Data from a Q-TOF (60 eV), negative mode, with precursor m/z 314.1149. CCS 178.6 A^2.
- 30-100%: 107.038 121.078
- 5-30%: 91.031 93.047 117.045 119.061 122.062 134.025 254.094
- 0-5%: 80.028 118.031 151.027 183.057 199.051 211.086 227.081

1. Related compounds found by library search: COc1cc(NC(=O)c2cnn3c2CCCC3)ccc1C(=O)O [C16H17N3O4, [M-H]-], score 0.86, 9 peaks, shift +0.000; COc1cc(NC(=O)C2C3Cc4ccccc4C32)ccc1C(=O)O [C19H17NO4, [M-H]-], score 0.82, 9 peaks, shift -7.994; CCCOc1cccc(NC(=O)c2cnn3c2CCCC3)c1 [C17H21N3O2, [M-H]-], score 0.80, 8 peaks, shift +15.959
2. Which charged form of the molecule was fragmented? [M-H]-
3. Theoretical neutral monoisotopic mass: 315.1219
4. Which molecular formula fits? C16H17N3O4
5. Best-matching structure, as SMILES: COc1cc(NC(=O)c2n[nH]c3c2CCCC3)ccc1C(=O)O
6. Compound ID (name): 2-methoxy-4-(4,5,6,7-tetrahydro-1H-indazole-3-amido)benzoic acid
